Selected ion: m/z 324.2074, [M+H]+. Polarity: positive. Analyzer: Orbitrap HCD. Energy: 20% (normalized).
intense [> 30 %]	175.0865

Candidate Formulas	C20H25N3O (+1.1 ppm), C10H23F2N9O (+2.4 ppm), C18H30NO2P (-4.0 ppm), C10H26FN9S (-4.5 ppm); 8 CHNOPSFCl formulas within 5 ppm
Formula	C20H25N3O
Smiles	c1cc(CNC(C)CCc2ccccc2)cc2c1n(C)c(=O)n2C
